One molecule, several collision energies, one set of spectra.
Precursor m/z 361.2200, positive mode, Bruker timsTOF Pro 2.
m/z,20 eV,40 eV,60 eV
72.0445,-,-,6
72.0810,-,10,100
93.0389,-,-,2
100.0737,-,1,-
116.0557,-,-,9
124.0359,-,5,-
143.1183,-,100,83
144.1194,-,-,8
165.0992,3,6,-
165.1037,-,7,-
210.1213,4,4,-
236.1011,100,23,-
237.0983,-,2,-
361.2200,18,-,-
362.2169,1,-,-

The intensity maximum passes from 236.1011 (C9H15N3NaO3+) at low energy to 72.0810 (C4H10N+) at high energy.
1. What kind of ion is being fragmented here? [M+Na]+
2. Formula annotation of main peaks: 236.1011 C9H15N3NaO3+, 143.1183 C7H15N2O+, 72.0810 C4H10N+
3. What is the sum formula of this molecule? C17H30N4O3
4. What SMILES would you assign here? CC(C)NC(=O)CN(C)CC(=O)NC(=O)NCCC1=CCCCC1
